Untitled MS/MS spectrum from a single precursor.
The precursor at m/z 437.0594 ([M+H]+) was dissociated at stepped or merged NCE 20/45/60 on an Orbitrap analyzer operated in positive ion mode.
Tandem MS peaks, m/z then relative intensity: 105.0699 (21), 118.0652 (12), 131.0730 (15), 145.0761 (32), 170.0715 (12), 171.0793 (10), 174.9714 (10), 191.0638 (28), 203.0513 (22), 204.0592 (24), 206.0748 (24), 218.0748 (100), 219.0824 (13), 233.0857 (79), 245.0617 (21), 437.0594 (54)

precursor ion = C19H19Cl2N4O2S+
formula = C19H18Cl2N4O2S
groups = amide; thioether; benzene ring; aryl chloride
smiles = CSc1nnc(CNC(=O)COc2ccc(Cl)cc2Cl)n1-c1cccc(C)c1
